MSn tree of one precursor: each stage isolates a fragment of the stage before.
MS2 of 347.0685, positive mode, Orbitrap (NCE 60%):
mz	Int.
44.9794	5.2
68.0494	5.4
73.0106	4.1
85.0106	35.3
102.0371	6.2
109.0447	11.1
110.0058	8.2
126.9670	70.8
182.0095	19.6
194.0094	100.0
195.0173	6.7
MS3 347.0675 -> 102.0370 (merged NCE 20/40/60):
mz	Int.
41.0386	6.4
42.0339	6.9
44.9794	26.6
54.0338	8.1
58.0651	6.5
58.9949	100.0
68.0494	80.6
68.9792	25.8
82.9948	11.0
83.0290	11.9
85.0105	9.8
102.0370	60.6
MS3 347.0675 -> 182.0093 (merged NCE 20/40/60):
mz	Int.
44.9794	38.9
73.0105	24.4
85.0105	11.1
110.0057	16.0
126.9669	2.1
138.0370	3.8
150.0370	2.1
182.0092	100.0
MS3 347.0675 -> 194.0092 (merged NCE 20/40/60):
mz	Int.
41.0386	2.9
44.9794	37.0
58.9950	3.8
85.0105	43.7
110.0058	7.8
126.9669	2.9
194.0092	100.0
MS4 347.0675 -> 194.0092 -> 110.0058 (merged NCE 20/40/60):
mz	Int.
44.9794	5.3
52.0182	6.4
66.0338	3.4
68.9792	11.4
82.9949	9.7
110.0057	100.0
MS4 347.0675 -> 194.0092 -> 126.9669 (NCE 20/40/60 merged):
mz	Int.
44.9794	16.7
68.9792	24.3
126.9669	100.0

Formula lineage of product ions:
C17H16FN2OS2+ -(C9H8FNO)-> C8H8NS2+
C17H16FN2OS2+ -(C8H8FNO)-> C9H8NS2+ -(C4H4S)-> C5H4NS+
adduct	[M+H]+
formula	C17H15FN2OS2
smiles	Cc1nc(-c2cccs2)sc1CNC(=O)Cc1ccccc1F
